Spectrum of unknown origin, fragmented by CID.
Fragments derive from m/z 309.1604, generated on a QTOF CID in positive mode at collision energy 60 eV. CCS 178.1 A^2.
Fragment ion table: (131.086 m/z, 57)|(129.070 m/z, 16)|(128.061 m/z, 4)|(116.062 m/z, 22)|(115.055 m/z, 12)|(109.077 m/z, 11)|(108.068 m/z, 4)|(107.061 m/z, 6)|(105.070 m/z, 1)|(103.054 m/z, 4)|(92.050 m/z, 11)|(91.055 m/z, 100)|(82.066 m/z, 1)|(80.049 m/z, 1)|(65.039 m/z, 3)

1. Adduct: [M+H]+
2. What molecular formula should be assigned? C19H20N2O2
3. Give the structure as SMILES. CC(=O)Nc1ccc(NC(=O)C2CCCc3ccccc32)cc1
